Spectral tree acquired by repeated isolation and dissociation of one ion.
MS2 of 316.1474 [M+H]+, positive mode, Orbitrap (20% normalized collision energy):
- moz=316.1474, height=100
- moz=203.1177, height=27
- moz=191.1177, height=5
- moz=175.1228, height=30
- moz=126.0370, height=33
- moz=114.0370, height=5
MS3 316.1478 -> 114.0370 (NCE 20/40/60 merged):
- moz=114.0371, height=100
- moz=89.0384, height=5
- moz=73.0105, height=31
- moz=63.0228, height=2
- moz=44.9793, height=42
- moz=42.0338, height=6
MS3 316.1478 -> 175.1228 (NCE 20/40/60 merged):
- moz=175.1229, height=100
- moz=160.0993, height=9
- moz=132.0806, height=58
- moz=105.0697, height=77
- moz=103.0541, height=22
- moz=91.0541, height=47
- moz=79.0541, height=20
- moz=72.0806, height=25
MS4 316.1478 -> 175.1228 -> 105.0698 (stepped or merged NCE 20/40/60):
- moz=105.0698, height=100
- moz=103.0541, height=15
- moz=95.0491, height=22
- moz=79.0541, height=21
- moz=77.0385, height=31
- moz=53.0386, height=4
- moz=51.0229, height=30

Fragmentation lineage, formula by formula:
C17H22N3OS+ -(C12H14N2O)-> C5H8NS+
C17H22N3OS+ -(C6H7NOS)-> C11H15N2+ -(C3H6N2)-> C8H9+
formula	C17H21N3OS
smiles	Cc1nc(C)c(CN2CCN(Cc3ccccc3)C(=O)C2)s1
